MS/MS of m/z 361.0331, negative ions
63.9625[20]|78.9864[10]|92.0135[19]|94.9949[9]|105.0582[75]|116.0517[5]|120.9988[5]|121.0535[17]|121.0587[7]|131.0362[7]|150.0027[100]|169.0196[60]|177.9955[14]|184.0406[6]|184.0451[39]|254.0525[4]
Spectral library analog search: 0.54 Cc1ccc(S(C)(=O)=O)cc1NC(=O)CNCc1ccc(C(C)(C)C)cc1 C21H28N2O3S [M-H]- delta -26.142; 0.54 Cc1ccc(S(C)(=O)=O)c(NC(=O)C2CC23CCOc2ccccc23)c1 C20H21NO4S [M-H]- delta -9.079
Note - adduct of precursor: [M-H]-
Formulas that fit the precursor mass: C16H14N2O4S2 (+2.4 ppm), C18H15ClO4S (+6.7 ppm), C14H16Cl2N2O5 (-9.0 ppm), C13H22Cl2FO2PS (-9.8 ppm); 164 CHNOPSFCl formulas within 10 ppm
Candidate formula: C16H14N2O4S2
Annotated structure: Cc1cc(NC(=O)c2csc(-c3ccoc3)n2)ccc1S(C)(=O)=O
Instrument: Bruker timsTOF Pro 2
Energy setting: 60 eV
CCS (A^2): 190.5
